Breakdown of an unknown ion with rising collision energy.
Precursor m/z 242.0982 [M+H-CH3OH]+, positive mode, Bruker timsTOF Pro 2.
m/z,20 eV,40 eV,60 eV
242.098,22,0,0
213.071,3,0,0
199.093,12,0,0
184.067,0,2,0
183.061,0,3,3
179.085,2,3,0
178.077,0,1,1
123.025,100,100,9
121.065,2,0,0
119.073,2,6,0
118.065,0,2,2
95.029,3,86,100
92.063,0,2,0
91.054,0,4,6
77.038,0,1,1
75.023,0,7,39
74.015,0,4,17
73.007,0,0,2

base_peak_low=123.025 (C7H4FO+); base_peak_high=95.029 (C6H4F+)
formula	C16H16FNO2
smiles	COCc1cccc(CNC(=O)c2ccc(F)cc2)c1
